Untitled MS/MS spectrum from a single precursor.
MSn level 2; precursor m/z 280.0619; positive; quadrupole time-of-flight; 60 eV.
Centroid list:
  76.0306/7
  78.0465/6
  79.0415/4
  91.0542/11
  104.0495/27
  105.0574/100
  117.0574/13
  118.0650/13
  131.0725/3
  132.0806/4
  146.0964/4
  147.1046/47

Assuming [M+H]+, what neutral mass results? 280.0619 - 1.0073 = 279.0546 Da.
34 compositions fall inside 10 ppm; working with C11H12F3NO2S (+1.9 ppm; RDBE 5).
Fragments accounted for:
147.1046 C10H13N+, loss of CF3O2S
118.0650 C8H8N+, loss of C3H5F3O2S
117.0574 C8H7N+, loss of C3H6F3O2S
105.0574 C7H7N+, loss of C4H6F3O2S
104.0495 C7H6N+, loss of C4H7F3O2S
78.0465 C6H6+, loss of C5H7F3NO2S
76.0306 C6H4+, loss of C5H9F3NO2S
With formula C11H12F3NO2S, the structure that explains the spectrum is C1CCN(c2ccc(S(=O)(=O)C(F)(F)F)cc2)C1.
